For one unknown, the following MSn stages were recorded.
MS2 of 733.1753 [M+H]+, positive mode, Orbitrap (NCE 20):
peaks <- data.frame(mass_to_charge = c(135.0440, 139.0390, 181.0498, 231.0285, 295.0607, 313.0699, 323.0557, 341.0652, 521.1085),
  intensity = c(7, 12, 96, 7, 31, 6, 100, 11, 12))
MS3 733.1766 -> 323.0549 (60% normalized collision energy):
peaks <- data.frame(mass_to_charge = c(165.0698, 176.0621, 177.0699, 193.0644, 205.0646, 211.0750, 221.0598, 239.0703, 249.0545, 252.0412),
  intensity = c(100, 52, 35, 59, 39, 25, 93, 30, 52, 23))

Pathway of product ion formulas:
C37H33O16+ -(C19H22O10)-> C18H11O6+
Assigned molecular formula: C37H32O16. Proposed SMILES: c12c(O)ccc(C=CC(=O)OC(Cc3ccc(O)c(O)c3)C(=O)O)c1C(C(=O)OC(Cc1ccc(O)c(O)c1)C(=O)OC)C(c1ccc(O)c(O)c1)O2. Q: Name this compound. 9''-Methyl salvianolate B.
